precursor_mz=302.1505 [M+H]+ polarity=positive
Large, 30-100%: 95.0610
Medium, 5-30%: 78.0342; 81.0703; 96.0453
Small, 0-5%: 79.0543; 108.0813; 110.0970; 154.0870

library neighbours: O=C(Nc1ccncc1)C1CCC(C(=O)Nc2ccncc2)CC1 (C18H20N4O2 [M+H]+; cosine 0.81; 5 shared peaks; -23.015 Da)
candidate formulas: C16H19N3O3 (+1.9 ppm), C8H23N5O5S (+4.1 ppm), C10H21F2N3O5 (-5.7 ppm), C16H19F4N (-7.1 ppm); 30 CHNOPSFCl formulas within 10 ppm
formula: C16H19N3O3
groups: amide, imide, pyridine
smiles: O=C(CCN1C(=O)C2CCCCC2C1=O)Nc1ccncc1
instrument: Bruker timsTOF Pro 2
collision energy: 60 eV
ccs: 174.4
